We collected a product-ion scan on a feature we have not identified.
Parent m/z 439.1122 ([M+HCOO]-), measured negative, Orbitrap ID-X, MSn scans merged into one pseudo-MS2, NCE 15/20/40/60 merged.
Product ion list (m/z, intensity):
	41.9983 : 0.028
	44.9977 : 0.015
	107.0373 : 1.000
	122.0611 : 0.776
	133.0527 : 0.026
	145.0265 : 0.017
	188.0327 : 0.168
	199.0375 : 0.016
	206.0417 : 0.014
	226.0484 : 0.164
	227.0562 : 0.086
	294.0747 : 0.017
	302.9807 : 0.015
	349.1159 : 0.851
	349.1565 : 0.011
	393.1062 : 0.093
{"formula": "C19H17F3N2O4", "smiles": "COc1ccc(N2CC(CNC(=O)c3cccc(C(F)(F)F)c3)OC2=O)cc1"}
